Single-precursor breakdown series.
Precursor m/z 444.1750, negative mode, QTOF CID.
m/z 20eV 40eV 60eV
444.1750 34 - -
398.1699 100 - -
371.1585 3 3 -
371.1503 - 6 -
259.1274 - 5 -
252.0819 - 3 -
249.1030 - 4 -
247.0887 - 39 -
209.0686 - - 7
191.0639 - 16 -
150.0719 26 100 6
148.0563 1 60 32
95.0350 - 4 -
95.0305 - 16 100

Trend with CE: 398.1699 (C22H22F2N3O2-) dominant early, 95.0305 (C6H4F-) dominant late.
What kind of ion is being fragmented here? [M+HCOO]-. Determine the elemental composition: C22H23F2N3O2. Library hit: 1-[1-(2-fluorobenzoyl)piperidin-4-yl]-3-[2-(3-fluorophenyl)cyclopropyl]urea. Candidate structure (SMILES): O=C(NC1CCN(C(=O)c2ccccc2F)CC1)NC1CC1c1cccc(F)c1.
